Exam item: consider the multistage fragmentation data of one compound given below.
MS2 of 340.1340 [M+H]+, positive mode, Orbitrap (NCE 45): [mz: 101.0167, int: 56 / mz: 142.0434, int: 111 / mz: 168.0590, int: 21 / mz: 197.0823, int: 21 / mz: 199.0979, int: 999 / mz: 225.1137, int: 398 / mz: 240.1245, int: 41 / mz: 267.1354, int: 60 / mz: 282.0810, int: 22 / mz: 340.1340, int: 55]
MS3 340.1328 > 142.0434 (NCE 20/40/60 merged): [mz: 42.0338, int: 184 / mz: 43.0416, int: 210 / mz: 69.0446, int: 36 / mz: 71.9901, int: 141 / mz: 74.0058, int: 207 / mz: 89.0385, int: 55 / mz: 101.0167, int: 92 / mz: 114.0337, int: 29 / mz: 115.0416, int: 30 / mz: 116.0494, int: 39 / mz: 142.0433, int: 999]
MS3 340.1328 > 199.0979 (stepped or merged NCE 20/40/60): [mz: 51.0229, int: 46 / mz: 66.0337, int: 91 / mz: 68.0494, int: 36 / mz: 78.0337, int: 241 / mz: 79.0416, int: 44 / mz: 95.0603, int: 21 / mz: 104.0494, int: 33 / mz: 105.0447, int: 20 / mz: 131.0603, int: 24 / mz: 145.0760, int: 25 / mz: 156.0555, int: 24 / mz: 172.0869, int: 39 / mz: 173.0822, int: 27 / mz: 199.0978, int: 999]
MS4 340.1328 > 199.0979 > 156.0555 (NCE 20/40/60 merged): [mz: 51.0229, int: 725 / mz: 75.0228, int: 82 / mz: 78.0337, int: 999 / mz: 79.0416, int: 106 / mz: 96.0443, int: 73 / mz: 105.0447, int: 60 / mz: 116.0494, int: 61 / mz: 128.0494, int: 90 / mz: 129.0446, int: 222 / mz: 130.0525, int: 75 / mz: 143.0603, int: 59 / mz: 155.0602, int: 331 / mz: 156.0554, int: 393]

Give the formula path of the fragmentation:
C16H18N7S+ -(C11H10N4)-> C5H8N3S+
C16H18N7S+ -(C5H7N3S)-> C11H11N4+ -(C2H5N)-> C9H6N3+
1. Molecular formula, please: C16H17N7S
2. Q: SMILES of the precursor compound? Cc1nsc(N2CCN(c3ccc(-c4cccnc4)nn3)CC2)n1
